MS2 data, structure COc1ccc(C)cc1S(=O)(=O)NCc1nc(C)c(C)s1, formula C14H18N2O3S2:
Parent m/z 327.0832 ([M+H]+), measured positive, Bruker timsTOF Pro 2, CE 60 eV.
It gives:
MINOR, up to 5%: 99.0275 77.0400 [C6H5+]. INTERMEDIATE, 5 to 30%: 70.9960 85.0115 91.0550 [C7H7+]. DOMINANT, over 30%: 86.0190 126.0380 [C6H8NS+].
Collision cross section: 175.3
